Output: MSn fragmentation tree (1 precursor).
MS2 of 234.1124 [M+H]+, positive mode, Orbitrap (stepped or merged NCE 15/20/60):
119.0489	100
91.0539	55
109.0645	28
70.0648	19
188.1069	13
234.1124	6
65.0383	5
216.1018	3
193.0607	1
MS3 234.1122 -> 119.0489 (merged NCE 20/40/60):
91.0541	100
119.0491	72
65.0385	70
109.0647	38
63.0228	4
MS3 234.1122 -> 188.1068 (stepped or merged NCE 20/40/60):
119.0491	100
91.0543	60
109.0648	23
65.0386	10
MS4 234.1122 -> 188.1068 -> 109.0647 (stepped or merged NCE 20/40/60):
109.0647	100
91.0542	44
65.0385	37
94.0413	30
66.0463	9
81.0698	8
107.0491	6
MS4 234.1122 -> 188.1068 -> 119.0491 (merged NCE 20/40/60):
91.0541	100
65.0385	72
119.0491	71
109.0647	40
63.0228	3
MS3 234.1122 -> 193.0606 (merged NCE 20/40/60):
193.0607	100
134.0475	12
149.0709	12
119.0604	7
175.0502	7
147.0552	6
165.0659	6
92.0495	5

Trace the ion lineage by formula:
C13H16NO3+ -(C5H9NO2)-> C8H7O+
C13H16NO3+ -(CH2O2)-> C12H14NO+ -(C4H7N)-> C8H7O+
{"formula": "C13H15NO3", "smiles": "Cc1cccc(C(=O)NC2(C(=O)O)CCC2)c1"}
